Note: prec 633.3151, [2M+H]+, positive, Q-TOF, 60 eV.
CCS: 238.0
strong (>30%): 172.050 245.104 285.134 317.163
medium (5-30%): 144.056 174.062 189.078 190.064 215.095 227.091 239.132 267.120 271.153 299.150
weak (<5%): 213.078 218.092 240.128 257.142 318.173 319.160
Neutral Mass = 316.1535
Formula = C16H20N4O3
Name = {1-[2-(1H-imidazol-2-yl)pyridine-4-carbonyl]-4-methoxy-2-methylpyrrolidin-2-yl}methanol
Smiles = COC1CN(C(=O)c2ccnc(-c3ncc[nH]3)c2)C(C)(CO)C1
